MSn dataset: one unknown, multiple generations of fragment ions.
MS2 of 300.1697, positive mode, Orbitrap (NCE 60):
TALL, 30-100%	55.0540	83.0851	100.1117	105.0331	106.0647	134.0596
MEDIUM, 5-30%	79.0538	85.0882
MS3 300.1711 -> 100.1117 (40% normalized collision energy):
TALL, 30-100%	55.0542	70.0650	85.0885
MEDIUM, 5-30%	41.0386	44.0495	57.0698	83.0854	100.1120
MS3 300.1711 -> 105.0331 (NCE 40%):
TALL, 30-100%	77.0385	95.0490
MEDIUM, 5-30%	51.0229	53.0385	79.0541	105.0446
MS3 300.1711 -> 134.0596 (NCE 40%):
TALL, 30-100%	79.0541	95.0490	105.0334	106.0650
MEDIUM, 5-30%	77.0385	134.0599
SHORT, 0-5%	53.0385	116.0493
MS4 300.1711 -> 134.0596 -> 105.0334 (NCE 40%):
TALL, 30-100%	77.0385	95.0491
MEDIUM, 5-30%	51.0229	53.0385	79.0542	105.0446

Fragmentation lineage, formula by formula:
C17H22N3O2+ -(C11H8N2O2)-> C6H14N+
Ionization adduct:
[M+H-H2O]+
What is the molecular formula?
C17H23N3O3
Give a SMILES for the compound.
N(C(=O)NC(C)(C)C(C)(C)O)c1c(C)noc1-c1ccccc1
Putative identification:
3-(3-hydroxy-2,3-dimethylbutan-2-yl)-1-(3-methyl-5-phenyl-1,2-oxazol-4-yl)urea
